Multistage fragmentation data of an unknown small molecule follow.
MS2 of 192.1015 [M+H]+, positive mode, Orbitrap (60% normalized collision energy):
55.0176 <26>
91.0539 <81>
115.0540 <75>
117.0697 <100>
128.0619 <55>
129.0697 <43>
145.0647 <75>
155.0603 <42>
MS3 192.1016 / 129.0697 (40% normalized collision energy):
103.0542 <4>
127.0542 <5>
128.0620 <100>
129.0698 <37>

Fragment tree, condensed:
C11H14NO2+, minus CH5NO2 gives C10H9+
Formula	C11H13NO2
Smiles	O=C(O)C1CNCC1c1ccccc1
